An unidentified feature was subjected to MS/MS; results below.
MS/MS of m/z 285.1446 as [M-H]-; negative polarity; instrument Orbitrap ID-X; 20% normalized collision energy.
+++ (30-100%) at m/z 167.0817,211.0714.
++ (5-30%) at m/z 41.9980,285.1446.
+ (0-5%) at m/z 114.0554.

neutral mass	286.1529
precursor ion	C13H21N2O5-
fragments	211.0714 C9H11N2O4-; 167.0817 C8H11N2O2-; 41.9980 CNO-
diagnostic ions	41.9980 = cyanate
formula	C13H22N2O5
rdbe	4
groups	carboxylic acid; amide; carbamate; pyrrolidine
smiles	C1CC(C(=O)O)N(C(=O)C(C)NC(=O)OC(C)(C)C)C1
name	Boc-ala-pro-oh
